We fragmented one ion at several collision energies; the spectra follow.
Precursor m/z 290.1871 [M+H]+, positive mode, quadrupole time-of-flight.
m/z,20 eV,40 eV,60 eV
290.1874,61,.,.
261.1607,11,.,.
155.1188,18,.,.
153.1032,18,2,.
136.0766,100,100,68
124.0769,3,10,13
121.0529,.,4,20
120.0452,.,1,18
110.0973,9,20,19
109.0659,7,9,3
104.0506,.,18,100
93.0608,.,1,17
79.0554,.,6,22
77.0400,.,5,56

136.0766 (C8H10NO+) dominates at low energy and 104.0506 (C7H6N+) at high energy.
Formula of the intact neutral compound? C16H23N3O2
Predicted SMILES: COc1cc(CCNC(=O)C2NCC23CCCC3)ccn1
Assigned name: N-[2-(2-methoxypyridin-4-yl)ethyl]-2-azaspiro[3.4]octane-1-carboxamide
